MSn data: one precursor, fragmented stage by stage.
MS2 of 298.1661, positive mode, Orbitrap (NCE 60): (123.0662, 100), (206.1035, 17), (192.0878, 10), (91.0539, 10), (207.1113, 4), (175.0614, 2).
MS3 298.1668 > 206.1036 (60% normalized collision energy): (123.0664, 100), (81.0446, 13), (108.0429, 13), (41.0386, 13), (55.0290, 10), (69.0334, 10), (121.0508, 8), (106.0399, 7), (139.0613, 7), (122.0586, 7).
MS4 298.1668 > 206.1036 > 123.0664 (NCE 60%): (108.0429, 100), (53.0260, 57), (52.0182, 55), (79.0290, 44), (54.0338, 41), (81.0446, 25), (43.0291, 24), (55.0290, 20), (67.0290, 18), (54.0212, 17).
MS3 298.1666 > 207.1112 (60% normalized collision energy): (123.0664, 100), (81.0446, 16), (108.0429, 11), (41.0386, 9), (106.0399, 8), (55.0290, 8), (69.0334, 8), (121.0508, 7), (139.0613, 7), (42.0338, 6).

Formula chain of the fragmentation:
C16H20N5O+ -(C7H8)-> C9H12N5O+ -(C4H5NO)-> C5H7N4+
C16H20N5O+ -(C7H7)-> C9H13N5O+
Question: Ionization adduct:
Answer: [M+H]+
Question: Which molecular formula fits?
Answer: C16H19N5O
Question: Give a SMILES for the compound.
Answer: Cn1ncc(-c2noc(C(C)(C)Cc3ccccc3)n2)c1N
